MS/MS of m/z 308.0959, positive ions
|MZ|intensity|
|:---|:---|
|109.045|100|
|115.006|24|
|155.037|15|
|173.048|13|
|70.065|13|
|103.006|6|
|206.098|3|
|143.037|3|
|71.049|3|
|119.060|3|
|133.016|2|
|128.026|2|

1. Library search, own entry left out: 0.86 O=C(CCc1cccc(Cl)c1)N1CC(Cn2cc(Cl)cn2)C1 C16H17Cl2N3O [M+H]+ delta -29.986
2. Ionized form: [M+H]+
3. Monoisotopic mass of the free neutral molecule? 307.0888
4. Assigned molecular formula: C15H15ClFN3O
5. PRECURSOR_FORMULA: C15H16ClFN3O+
6. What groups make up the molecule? amide; benzene ring; pyrazole; aryl fluoride; aryl chloride
7. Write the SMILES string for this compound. O=C(Cc1ccc(F)cc1)N1CC(Cn2cc(Cl)cn2)C1
8. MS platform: Orbitrap ID-X
9. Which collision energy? 60% (normalized)
